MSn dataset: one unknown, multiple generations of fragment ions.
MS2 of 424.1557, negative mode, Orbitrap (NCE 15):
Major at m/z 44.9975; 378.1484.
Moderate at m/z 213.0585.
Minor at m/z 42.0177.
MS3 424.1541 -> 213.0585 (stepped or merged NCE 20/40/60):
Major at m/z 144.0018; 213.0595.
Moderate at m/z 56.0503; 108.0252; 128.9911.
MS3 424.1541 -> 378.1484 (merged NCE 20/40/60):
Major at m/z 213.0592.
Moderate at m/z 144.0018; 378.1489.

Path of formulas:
C19H24ClFN5O3- -(CH2O2)-> C18H22ClFN5O-
adduct: [M+HCOO]-
formula: C18H23ClFN5O
smiles: CC(C)Cn1cc(NC(=O)N2CCN(c3ccc(F)cc3Cl)CC2)cn1
